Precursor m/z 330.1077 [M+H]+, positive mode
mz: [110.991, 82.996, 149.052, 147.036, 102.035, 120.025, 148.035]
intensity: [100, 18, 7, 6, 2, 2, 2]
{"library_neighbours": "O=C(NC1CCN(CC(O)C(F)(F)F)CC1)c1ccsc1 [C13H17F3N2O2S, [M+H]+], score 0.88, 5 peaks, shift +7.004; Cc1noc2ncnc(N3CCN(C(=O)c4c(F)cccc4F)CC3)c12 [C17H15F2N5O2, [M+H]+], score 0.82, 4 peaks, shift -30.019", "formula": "C17H16FN3OS", "fragments": "149.052 C8H6FN2+; 147.036 C8H4FN2+; 110.991 C5H3OS+", "smiles": "N#Cc1ccc(N2CCC(NC(=O)c3ccsc3)CC2)c(F)c1", "instrument": "Bruker timsTOF Pro 2", "collision_energy": "60 eV", "ccs": "179.2"}
